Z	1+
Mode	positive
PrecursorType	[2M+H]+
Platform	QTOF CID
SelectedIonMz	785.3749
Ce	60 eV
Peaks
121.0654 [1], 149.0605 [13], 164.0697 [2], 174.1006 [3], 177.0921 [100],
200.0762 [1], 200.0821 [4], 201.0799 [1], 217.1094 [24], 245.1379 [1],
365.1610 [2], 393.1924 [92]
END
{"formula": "C22H24N4O3", "fragments": "393.1924 C22H25N4O3+; 217.1094 C11H13N4O+; 177.0921 C11H13O2+", "smiles": "CCOc1ccc2c(c1)C(NC(=O)c1ccc(-c3n[nH]c(CC)n3)cc1)CCO2"}
